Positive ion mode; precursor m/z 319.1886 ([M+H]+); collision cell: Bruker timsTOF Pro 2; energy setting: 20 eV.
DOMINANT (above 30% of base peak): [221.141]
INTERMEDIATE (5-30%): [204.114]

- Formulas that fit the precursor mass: C20H27FS (-1.3 ppm), C15H22N6O2 (+2.8 ppm), C17H31ClOS (+9.1 ppm), C16H27FO5 (-9.2 ppm), C20H22N4 (-9.8 ppm); 26 CHNOPSFCl formulas within 10 ppm
- What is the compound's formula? C15H22N6O2
- Assign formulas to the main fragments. 221.141 C11H17N4O+; 204.114 C11H14N3O+
- What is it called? 3-{1-[1-(5-ethyl-1,3,4-oxadiazol-2-yl)ethyl]piperidin-3-yl}-1H-pyrazole-5-carboxamide
- Which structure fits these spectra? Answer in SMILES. C1CCC(c2cc(C(N)=O)[nH]n2)CN1C(C)c1nnc(CC)o1
